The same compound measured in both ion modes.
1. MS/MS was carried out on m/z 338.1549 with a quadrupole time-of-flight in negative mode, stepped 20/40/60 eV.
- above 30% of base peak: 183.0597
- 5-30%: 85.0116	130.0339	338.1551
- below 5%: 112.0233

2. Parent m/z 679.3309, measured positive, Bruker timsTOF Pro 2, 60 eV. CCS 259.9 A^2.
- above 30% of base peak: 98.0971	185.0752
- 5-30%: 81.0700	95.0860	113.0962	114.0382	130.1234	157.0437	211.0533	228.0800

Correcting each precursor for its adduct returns 339.1622 from 338.1549 as [M-H]-; 339.1618 from 679.3309 as [2M+H]+.
Assigned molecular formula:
C16H25N3O3S
Annotated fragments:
from the [M-H]- precursor, 183.0597 C8H11N2OS-, 112.0233 C5H6NS-
Top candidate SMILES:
CCNC(=O)c1cc(NC(=O)NCC2(CCOC)CC2)c(C)s1
